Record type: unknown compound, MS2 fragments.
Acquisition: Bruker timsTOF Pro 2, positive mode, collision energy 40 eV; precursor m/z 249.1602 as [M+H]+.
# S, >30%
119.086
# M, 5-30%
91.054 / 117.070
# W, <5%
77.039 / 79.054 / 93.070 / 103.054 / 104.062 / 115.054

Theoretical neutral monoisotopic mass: 248.1525. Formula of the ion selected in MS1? C14H21N2O2+. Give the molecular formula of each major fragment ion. 119.086 C9H11+, 117.070 C9H9+, 104.062 C8H8+, 103.054 C8H7+, 91.054 C7H7+. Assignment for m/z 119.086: C9H11+. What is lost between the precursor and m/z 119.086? C5H10N2O2. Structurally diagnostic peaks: 91.054 = benzyl/tropylium, 77.039 = phenyl. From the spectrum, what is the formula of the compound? C14H20N2O2. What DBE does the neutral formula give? 6. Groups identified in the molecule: amide; tertiary amine; benzene ring; morpholine. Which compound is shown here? 4-[(2,6-dimethylphenyl)methyl]morpholine-2-carboxamide. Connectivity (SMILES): Cc1cccc(C)c1CN1CCOC(C(N)=O)C1.
